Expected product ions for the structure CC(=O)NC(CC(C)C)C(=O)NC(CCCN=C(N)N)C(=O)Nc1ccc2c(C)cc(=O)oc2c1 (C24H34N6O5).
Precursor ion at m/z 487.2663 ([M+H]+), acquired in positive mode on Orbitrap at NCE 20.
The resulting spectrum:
(487.266 1000)[C24H35N6O5+] (156.102 179)[C8H14NO2+] (128.107 95)[C7H14NO+] (315.146 68)[C16H19N4O3+] (312.203 63)[C14H26N5O3+] (176.071 47)[C10H10NO2+] (115.086 42) (112.087 28)[C5H10N3+]
